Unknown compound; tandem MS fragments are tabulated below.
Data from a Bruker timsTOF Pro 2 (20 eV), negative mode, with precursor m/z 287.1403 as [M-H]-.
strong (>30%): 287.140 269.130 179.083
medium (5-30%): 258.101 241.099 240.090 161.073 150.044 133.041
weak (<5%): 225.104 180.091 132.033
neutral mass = 288.1474
precursor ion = C16H19N2O3-
fragments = 269.130 C16H17N2O2-; 258.101 C14H14N2O3-; 241.099 C14H13N2O2-; 240.090 C14H12N2O2-; 179.083 C9H11N2O2-; 161.073 C9H9N2O-; 150.044 C7H6N2O2-; 133.041 C7H5N2O-
neutral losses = H2O (water) to 269.130, C2H6O (ethanol) to 241.099
formula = C16H20N2O3
rdbe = 8
groups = amide; benzene ring
smiles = CCOc1ccc(NC(=O)CC2C=CCC2)c(C(N)=O)c1
name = 2-[2-(cyclopent-2-en-1-yl)acetamido]-5-ethoxybenzamide
